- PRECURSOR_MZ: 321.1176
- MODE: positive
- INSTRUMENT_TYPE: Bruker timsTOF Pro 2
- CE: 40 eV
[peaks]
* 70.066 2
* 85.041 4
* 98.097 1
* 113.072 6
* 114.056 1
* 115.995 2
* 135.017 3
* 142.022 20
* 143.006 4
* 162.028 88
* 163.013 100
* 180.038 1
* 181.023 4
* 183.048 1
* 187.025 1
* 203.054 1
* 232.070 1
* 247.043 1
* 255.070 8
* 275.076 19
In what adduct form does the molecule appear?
[M+H]+
Which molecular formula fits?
C12H15F3N4O3
Any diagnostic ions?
70.066 = pyrrolinium (proline/pyrrolidine immonium)
SMILES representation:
CCOC(=O)N1CCC(NC(=O)c2nc[nH]c2C(F)(F)F)C1
